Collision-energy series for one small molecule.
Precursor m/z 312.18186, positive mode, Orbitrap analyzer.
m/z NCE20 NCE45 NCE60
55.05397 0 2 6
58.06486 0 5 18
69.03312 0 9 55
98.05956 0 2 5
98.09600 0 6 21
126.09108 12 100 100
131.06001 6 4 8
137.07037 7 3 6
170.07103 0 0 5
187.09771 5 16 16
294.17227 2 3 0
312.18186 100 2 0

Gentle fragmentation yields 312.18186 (C17H22N5O+) as the main ion, while stronger fragmentation makes 126.09108 (C7H12NO+) the main ion.
Precursor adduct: [M+H]+
Which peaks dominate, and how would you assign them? 187.09771 C10H11N4+, 126.09108 C7H12NO+, 98.09600 C6H12N+, 69.03312 C4H5O+, 58.06486 C3H8N+
MolecularFormula: C17H21N5O
Which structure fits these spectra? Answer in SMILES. Cc1nc(NC(C)CN2CCCC2=O)cc(-c2ccccn2)n1
